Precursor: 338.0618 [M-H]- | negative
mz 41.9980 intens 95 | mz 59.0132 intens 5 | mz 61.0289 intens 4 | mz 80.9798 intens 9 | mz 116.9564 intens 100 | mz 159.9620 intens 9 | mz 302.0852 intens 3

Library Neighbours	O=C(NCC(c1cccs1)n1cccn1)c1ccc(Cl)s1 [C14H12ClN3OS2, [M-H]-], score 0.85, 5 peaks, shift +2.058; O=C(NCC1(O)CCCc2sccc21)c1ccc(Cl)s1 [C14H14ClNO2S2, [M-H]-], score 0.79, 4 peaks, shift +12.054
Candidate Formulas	C12H8F3N7O2 (-0.2 ppm), C16H18ClNO3S (-1.5 ppm), C11H18ClF4NO2S (+2.3 ppm), C11H12F3N3O6 (+3.7 ppm); 47 CHNOPSFCl formulas within 5 ppm
Formula	C16H18ClNO3S
Precursor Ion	C16H17ClNO3S-
Groups	amide; alcohol; benzene ring; thiophene; aryl chloride
Smiles	Cc1ccc(C(CNC(=O)c2ccc(Cl)s2)OCCO)cc1
Instrument	Orbitrap ID-X
Collision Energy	30% (normalized)
